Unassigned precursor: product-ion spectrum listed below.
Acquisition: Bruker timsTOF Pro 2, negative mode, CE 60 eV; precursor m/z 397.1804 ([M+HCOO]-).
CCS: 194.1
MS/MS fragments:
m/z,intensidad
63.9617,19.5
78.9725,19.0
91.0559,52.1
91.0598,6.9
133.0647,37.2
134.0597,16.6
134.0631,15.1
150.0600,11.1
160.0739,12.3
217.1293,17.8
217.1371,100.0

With [M+HCOO]- as the ion type, we get M = 397.1804 - 44.9982 = 352.1822.
Formula: C18H28N2O3S, +0.4 ppm, RDBE 6 (one of 46 candidates at 10 ppm).
Working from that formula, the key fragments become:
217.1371 C10H21N2OS-, loss of C9H8O4
133.0647 C9H9O-, loss of C10H20N2O4S
91.0559 C7H7-, loss of C12H22N2O5S
78.9725 HNO2S-, loss of C19H28NO3
63.9617 O2S-, loss of C19H29N2O3
Structural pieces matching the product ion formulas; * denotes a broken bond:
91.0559 *c1ccccc1C
Output: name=N-[1-(2,2-dimethylpropanesulfonyl)piperidin-4-yl]-2-methylbenzamide; formula=C18H28N2O3S; smiles=Cc1ccccc1C(=O)NC1CCN(S(=O)(=O)CC(C)(C)C)CC1
